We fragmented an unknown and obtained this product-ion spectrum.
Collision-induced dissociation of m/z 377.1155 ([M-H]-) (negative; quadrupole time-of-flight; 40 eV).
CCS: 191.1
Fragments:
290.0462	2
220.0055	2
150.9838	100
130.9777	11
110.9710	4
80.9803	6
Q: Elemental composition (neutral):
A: C16H21F3N2O3S
Q: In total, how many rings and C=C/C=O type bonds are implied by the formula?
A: 6
Q: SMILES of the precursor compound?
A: CC(C)CC(NC(=O)c1cscc1C(F)(F)F)C(=O)N1CCOCC1
Q: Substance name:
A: N-[(2S)-4-methyl-1-(morpholin-4-yl)-1-oxopentan-2-yl]-4-(trifluoromethyl)thiophene-3-carboxamide
